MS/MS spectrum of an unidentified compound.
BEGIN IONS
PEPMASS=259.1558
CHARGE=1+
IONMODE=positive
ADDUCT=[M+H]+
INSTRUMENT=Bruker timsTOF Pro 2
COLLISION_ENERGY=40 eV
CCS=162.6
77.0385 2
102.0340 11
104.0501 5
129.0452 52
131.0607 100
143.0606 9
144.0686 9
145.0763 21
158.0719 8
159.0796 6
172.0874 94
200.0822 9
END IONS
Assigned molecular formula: C14H18N4O
Q: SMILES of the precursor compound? CC(C)NC(=O)CN(C)c1cnc2ccccc2n1
Give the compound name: 2-[methyl(quinoxalin-2-yl)amino]-N-(propan-2-yl)acetamide
